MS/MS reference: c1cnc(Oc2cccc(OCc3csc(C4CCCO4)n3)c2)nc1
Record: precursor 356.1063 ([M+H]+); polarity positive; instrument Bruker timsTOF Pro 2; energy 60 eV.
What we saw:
150.0377 -> 10 "C8H8NS+"
117.0577 -> 2
98.0059 -> 2 "C4H4NS+"
71.0495 -> 100 "C4H7O+"
70.9955 -> 5
